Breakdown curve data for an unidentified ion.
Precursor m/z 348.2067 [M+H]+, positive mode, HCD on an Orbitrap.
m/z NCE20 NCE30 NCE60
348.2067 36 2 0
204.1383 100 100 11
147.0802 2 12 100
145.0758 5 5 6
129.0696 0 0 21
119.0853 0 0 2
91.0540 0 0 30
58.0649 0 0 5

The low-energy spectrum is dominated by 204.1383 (C13H18NO+), the high-energy spectrum by 147.0802 (C10H11O+).
Fragment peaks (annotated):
204.1383 C13H18NO+, 147.0802 C10H11O+, 129.0696 C10H9+, 91.0540 C7H7+
What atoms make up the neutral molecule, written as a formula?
C22H25N3O
Report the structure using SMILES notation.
O=C(CCCc1ccccc1)NCCCn1ccnc1-c1ccccc1
